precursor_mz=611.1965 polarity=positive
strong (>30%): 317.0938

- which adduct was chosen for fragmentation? [2M+Na]+
- Provide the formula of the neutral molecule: C14H18N2O3S
- MS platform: Bruker timsTOF Pro 2
- Energy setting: 20/40/60 eV combined
- Collision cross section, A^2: 246.2
